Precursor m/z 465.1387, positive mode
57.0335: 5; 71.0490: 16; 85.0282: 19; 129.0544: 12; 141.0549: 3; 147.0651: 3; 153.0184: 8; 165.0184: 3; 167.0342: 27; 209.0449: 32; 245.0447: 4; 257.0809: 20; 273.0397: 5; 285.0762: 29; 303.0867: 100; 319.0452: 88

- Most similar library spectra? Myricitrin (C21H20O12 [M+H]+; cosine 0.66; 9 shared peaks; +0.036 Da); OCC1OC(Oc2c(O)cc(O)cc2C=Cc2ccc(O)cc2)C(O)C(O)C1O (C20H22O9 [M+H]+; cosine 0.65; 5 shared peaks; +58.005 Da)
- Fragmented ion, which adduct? [M+H]+
- Monoisotopic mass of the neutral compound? 464.1319
- Chemical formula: C22H24O11
- Which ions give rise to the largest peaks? 303.0867 C16H15O6+; 285.0762 C16H13O5+; 257.0809 C15H13O4+; 209.0449 C10H9O5+; 167.0342 C8H7O4+
- RDB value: 11
- Which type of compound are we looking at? Organooxygen compounds / Carbohydrates and carbohydrate conjugates
- Substructures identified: phenol, alcohol, methoxy, glycoside, benzene ring
- Inferred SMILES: COc1cc(O)c2c(=O)cc(C3(O)C=CC(OC4OC(CO)C(O)C(O)C4O)C=C3)oc2c1
- Instrument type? Orbitrap ID-X
- Collision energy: stepped or merged NCE 15/20/60
